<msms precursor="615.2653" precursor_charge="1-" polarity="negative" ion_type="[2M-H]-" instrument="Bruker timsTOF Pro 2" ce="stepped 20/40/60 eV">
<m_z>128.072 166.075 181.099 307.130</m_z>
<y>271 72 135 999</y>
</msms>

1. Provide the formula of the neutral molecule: C15H20N2O5
2. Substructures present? carboxylic acid, amide, piperidine, furan
3. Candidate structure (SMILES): Cc1ccc(C(=O)N(C)CC(=O)N2CCCC(C(=O)O)C2)o1
